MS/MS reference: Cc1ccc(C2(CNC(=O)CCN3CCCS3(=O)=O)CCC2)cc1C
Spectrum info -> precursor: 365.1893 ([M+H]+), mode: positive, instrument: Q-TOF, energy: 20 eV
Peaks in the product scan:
119.086=17%
134.028=10%
173.133=56%
176.038=5%
190.160=10%
193.065=14%
259.112=3%
365.190=100%
